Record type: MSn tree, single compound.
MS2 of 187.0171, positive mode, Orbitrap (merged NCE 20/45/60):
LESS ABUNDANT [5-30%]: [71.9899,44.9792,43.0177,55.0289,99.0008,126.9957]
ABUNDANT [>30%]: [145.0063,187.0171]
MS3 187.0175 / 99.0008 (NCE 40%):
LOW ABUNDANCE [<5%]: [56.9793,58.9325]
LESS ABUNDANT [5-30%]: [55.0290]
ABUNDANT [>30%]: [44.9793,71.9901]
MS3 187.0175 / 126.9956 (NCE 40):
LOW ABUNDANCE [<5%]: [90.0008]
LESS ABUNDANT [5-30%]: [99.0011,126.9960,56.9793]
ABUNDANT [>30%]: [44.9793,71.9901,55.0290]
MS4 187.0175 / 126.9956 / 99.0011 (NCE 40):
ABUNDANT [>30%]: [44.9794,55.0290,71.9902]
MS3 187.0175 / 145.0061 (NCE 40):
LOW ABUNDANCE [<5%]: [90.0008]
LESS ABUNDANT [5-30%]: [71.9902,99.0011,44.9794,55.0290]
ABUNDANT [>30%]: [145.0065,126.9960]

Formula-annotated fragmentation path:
C6H7N2O3S+, minus C3H4O3 gives C3H3N2S+
C6H7N2O3S+, minus C2H4O2 gives C4H3N2OS+, minus CO gives C3H3N2S+
C6H7N2O3S+, minus C2H2O gives C4H5N2O2S+
What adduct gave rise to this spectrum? [M+H]+. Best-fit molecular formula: C6H6N2O3S. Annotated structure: CC(=O)Nc1nc(C(=O)O)cs1.
